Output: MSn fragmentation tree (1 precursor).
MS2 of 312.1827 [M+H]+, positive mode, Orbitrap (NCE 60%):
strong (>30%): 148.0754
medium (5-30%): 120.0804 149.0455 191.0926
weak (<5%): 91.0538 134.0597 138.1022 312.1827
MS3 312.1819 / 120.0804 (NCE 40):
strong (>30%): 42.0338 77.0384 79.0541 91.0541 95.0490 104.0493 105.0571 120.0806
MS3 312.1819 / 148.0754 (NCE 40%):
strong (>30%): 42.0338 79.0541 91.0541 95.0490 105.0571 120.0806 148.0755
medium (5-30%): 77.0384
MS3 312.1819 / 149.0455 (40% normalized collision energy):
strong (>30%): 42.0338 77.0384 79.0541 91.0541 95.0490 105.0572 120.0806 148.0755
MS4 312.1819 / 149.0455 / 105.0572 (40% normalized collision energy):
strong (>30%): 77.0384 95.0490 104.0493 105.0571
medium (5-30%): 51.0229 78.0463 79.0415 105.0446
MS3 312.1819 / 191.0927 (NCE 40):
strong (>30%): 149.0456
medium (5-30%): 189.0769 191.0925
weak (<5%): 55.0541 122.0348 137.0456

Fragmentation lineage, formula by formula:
C17H22N5O+, minus C9H12N4O gives C8H10N+
C17H22N5O+, minus C8H12N4 gives C9H10NO+
C17H22N5O+, minus C11H17N gives C6H5N4O+
C17H22N5O+, minus C8H11N gives C9H11N4O+
formula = C17H21N5O
smiles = CN(C)c1ccc(C(=O)Nc2cnc(N3CCCC3)nc2)cc1
name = 4-(DIMETHYLAMINO)-N-[2-(PYRROLIDIN-1-YL)PYRIMIDIN-5-YL]BENZAMIDE
